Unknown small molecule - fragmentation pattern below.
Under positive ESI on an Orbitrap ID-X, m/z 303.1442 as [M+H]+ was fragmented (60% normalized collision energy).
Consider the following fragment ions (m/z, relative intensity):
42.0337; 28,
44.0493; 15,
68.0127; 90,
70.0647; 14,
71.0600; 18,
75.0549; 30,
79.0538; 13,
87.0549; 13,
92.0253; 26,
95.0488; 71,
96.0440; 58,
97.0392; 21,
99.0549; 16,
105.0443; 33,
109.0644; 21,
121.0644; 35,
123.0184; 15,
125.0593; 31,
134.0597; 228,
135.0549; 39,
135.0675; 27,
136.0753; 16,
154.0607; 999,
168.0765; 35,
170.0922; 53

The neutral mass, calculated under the [M+H]+ assumption, is 303.1442 - 1.0073 = 302.1369 Da.
Candidates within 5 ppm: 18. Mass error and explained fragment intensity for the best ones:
C9H19N8O2P +0.2 ppm, 100%
C10H19ClN8O -0.4 ppm, 96%
C15H18N4O3 -3.2 ppm, 100%
C13H17F3N4O +4.9 ppm, 42%
Tie-break: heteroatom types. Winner C15H18N4O3 (-3.2 ppm, RDBE 9); runner-up C9H19N8O2P needs more element kinds.
Interpretation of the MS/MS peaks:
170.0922 C7H12N3O2+, loss of C8H7NO
168.0765 C7H10N3O2+, loss of C8H9NO
154.0607 C6H8N3O2+, loss of C9H11NO
134.0597 C8H8NO+, loss of C7H11N3O2
95.0488 C6H7O+, loss of C9H12N4O2
Interpreted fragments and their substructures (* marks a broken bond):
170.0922 *N(CC)c1cc(=O)n(C)c(=O)[nH]1
168.0765 *N(CC)c1cc(=O)n(C)c(=O)[nH]1
134.0597 *N=Cc1ccc(OC)cc1
95.0488 *Oc1ccc(*)cc1
Candidate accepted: C(=NN(CC)c1cc(=O)n(C)c(=O)[nH]1)c1ccc(OC)cc1, C15H18N4O3.
